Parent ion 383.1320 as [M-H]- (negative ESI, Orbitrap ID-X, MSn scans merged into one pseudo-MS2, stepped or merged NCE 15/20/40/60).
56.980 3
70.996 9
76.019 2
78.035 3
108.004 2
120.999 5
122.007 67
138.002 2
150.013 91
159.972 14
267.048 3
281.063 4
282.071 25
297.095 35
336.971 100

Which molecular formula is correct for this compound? C22H24O4S. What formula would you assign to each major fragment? 297.095 C18H17O2S-; 282.071 C17H14O2S-; 281.063 C17H13O2S-. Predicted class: Chalcones and dihydrochalcones. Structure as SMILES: C(=O)(O)C(C)(C)Oc1c(C)cc(C=CC(=O)c2ccc(SC)cc2)cc1C. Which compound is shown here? Elafibranor.
